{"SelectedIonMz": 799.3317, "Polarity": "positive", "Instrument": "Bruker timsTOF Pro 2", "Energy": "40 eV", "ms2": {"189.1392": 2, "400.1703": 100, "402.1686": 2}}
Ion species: [2M+H]+. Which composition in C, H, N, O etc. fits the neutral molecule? C21H25N3O3S. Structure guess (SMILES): CN1CCN(C(C(=O)Nc2ccc3c(c2)S(=O)(=O)CC3)c2ccccc2)CC1. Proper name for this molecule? N-(1,1-dioxo-2,3-dihydro-1lambda6-benzothiophen-6-yl)-2-(4-methylpiperazin-1-yl)-2-phenylacetamide.
